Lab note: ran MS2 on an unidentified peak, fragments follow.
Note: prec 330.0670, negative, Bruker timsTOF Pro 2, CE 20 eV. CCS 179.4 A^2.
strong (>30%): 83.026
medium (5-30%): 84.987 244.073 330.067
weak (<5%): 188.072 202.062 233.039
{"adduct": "[M-H]-", "formula": "C14H13N5O3S", "smiles": "COc1ccccc1C(NC(=O)c1cnns1)c1noc(C)n1"}
